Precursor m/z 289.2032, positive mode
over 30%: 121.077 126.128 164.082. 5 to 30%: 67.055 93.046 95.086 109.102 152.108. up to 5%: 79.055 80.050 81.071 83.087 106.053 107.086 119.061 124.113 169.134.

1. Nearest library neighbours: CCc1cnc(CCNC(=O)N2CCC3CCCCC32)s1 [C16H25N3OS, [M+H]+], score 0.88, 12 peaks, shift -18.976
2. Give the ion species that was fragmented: [M+H]+
3. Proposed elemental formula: C16H24N4O
4. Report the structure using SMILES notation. n1ccnc(C)c1CCNC(=O)N1CC2CCCCC2C1
5. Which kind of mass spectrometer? Bruker timsTOF Pro 2
6. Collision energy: 40 eV
7. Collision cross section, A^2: 174.2
